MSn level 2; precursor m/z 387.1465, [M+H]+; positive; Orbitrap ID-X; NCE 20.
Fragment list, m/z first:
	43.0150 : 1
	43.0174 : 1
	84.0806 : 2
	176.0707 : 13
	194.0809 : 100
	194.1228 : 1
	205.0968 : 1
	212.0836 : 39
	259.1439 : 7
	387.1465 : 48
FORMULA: C21H23ClN2O3
SMILES: O=C(c1cc2c([nH]c1=O)CCCC2)N1CCCC(Oc2ccccc2Cl)C1
